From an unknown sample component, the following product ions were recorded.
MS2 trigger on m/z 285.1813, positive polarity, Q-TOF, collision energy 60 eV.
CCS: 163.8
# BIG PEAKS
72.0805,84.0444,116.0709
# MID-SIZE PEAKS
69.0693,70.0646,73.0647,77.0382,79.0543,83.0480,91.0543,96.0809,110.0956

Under [M+H]+, neutral M equals 285.1813 - 1.0073 = 284.1740 Da.
Within 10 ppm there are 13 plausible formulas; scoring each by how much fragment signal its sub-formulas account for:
C14H24N2O4 +1.5 ppm, 95%
C15H20N6 -3.2 ppm, 72%
C8H25N6O3P +5.1 ppm, 66%
C12H21FN6O -7.3 ppm, 85%
C14H25ClN4 -9.7 ppm, 72%
Note: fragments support C14H24N2O4 best. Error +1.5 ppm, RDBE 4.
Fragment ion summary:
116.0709 C5H10NO2+, loss of C9H15NO2
91.0543 C7H7+, loss of C7H18N2O4
84.0444 C4H6NO+, loss of C10H19NO3
83.0480 C5H7O+, loss of C9H18N2O3
79.0543 C6H7+, loss of C8H18N2O4
77.0382 C6H5+, loss of C8H20N2O4
73.0647 C4H9O+, loss of C10H16N2O3
72.0805 C4H10N+, loss of C10H15NO4
70.0646 C4H8N+, loss of C10H17NO4
Cleaved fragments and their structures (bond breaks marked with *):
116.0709 *C(C)(C)NC(=O)OC
What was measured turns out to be COC(=O)NC(C)(C)C(=O)NC1C2CCOC2C1(C)C, i.e. C14H24N2O4.
